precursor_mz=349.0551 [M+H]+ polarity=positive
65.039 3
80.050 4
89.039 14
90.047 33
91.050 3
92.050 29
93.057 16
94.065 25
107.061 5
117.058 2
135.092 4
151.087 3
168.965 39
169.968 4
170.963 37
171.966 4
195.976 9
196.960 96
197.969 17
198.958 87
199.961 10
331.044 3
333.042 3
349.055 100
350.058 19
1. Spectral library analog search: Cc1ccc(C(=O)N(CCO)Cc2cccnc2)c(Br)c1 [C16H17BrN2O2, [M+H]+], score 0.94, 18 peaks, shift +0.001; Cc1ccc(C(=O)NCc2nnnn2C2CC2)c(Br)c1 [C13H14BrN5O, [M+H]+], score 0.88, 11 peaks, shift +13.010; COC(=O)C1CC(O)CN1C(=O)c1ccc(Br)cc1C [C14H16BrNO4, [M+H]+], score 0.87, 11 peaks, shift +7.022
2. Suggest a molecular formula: C16H17BrN2O2
3. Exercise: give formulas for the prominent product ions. 196.960 C8H6BrO+; 168.965 C7H6Br+; 90.047 C7H6+
4. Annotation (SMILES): Cc1ccc(Br)c(C(=O)N(CCO)Cc2cccnc2)c1
5. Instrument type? Bruker timsTOF Pro 2
6. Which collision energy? 20/40/60 eV combined
7. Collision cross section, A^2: 171.9
